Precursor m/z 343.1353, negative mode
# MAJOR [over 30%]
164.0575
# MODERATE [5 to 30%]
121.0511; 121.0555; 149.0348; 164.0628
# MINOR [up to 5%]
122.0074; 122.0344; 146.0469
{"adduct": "[M-H]-", "neutral_mass": "344.1419", "formula": "C16H20N6OS", "rdbe": "10", "smiles": "Cn1ncc2c(=O)[nH]c(NCC(c3cccs3)N3CCCC3)nc21", "instrument": "Bruker timsTOF Pro 2", "collision_energy": "60 eV", "ccs": "186.0"}
